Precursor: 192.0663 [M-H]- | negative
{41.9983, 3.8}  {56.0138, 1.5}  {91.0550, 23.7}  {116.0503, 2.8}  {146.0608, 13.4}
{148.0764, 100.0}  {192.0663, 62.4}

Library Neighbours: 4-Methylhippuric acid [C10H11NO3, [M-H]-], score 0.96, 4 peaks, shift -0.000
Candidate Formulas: C8H13F2NS (-0.5 ppm), C10H11NO3 (-1.6 ppm), C5H12ClN5O (+2.8 ppm)
Formula: C10H11NO3
Rdbe: 6
Class: Organic acids and derivatives / Carboxylic acids and derivatives
Groups: carboxylic acid; amide; benzene ring
Smiles: Cc1cccc(C(=O)NCC(=O)O)c1
Name: 3-Methylhippuric acid
Instrument: Orbitrap ID-X, MSn scans merged into one pseudo-MS2
Collision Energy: stepped or merged NCE 20/30/40/60
